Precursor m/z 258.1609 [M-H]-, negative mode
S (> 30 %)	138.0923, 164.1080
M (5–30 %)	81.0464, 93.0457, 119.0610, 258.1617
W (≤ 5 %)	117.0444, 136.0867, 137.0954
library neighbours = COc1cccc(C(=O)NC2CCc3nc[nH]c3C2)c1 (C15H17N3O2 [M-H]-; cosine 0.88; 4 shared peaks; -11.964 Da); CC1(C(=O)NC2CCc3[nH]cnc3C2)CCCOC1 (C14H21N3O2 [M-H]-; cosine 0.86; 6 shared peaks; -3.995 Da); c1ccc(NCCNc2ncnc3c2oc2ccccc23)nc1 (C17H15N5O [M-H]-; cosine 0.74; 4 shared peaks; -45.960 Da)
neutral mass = 259.1685
formula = C15H21N3O
fragments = 164.1080 C10H14NO-; 138.0923 C8H12NO-; 119.0610 C7H7N2-; 93.0457 C5H5N2-; 81.0464 C4H5N2-
smiles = C1(CC(=O)NC2CCc3[nH]cnc3C2)CCC2CC12
instrument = Bruker timsTOF Pro 2
collision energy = 40 eV
ccs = 166.2
